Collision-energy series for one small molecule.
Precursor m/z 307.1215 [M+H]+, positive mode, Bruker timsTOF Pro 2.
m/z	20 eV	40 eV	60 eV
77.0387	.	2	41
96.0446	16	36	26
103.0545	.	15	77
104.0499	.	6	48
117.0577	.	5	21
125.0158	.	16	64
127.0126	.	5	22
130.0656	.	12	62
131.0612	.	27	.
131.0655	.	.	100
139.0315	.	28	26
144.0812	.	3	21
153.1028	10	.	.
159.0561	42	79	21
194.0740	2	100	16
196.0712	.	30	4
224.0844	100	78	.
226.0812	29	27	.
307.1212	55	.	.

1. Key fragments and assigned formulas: 224.0844 C12H15ClNO+, 194.0740 C11H13ClN+, 159.0561 C9H7N2O+, 153.1028 C8H13N2O+, 144.0812 C10H10N+, 139.0315 C8H8Cl+, 131.0612 C8H7N2+, 130.0656 C9H8N+
2. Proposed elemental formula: C16H19ClN2O2
3. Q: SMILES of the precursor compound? CC1COC(c2cccc(Cl)c2)CN1Cc1ncc(C)o1
